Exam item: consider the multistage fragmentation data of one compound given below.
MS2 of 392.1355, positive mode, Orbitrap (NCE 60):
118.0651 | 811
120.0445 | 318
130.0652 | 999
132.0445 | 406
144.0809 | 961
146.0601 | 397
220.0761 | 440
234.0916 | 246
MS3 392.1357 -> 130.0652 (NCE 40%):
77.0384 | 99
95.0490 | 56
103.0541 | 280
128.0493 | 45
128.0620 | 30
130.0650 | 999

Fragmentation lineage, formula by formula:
C20H18N5O4+ -(C11H10N4O4)-> C9H8N+
What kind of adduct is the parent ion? [M+H]+. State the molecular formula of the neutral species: C20H17N5O4. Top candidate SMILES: O=C(Cn1nnc2ccccc2c1=O)NC(Cc1c[nH]c2ccccc12)C(=O)O.
